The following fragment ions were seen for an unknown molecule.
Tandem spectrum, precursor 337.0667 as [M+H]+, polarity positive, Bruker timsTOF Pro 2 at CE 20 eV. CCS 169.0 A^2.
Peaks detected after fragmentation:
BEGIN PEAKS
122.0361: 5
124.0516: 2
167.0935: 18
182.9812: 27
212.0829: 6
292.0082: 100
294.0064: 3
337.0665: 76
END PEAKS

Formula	C14H17BrN4O
Smiles	Cc1cccc(CNc2[nH]ncc2C(=O)N(C)C)c1Br
Name	5-{[(2-bromo-3-methylphenyl)methyl]amino}-N,N-dimethyl-1H-pyrazole-4-carboxamide
